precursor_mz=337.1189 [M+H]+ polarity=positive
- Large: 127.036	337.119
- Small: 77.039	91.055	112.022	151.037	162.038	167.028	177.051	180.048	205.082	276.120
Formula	C17H18F2N2OS
Precursor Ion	C17H19F2N2OS+
Fragments	180.048 C9H10NOS+; 127.036 C7H5F2+; 112.022 C5H6NS+; 91.055 C7H7+
Diagnostic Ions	91.055 = benzyl/tropylium; 77.039 = phenyl
Smiles	c1nc(C2CCCC2)c(C(=O)N(C)Cc2ccc(F)c(F)c2)s1
Name	4-cyclopentyl-N-[(3,4-difluorophenyl)methyl]-N-methyl-1,3-thiazole-5-carboxamide
Instrument	Bruker timsTOF Pro 2
Collision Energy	20/40/60 eV combined
Ccs	177.6
